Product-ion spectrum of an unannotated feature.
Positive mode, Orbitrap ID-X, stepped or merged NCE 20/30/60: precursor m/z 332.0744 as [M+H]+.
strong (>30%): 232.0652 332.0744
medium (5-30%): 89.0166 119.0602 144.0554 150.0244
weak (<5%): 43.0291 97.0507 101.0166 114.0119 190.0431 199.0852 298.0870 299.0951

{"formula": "C13H13N7S2", "smiles": "Cc1nnc(SCc2nc(N)nc(Nc3ccccc3)n2)s1"}
